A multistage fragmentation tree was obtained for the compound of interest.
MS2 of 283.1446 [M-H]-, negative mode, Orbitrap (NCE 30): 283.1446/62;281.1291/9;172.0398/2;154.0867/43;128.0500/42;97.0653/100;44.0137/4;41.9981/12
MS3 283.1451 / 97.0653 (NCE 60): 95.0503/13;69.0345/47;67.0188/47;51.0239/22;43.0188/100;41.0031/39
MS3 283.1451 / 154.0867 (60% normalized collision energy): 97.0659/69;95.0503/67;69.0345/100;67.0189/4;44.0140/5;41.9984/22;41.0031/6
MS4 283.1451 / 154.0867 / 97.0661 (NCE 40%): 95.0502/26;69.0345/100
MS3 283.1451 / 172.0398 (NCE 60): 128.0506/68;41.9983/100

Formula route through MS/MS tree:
C17H19N2O2-, minus C11H10N2O gives C6H9O-
C17H19N2O2-, minus C9H7N gives C8H12NO2-, minus C2H3NO gives C6H9O-
formula	C17H20N2O2
smiles	O=C(NCC1(CO)CCCC1)c1ccnc2ccccc12
